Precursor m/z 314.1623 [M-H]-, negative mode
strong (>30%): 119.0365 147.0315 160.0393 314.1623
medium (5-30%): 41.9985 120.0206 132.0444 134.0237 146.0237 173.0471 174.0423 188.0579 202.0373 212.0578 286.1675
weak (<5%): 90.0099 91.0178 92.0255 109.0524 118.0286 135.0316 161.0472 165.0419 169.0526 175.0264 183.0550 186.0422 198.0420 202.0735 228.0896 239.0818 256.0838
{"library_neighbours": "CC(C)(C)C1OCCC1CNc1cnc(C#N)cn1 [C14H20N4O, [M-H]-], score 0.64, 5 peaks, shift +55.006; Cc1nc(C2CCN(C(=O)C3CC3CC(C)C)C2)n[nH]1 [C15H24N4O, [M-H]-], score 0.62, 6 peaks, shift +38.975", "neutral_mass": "315.1695", "candidate_formulas": "C16H21N5O2 (+0.2 ppm), C16H29NOS2 (+1.6 ppm), C13H22FN5O3 (-3.5 ppm); 11 CHNOPSFCl formulas within 5 ppm", "formula": "C16H21N5O2", "fragments": "286.1675 C15H20N5O-, 212.0578 C10H6N5O-, 202.0373 C8H4N5O2-, 188.0579 C8H6N5O-, 174.0423 C7H4N5O-, 147.0315 C6H3N4O-, 119.0365 C5H3N4-, 41.9985 CNO-", "diagnostic_ions": "41.9985 = cyanate", "smiles": "CC(C)(C)C1CCN(C(=O)c2nc3cncnc3[nH]c2=O)CC1", "instrument": "Orbitrap ID-X", "collision_energy": "NCE 60"}
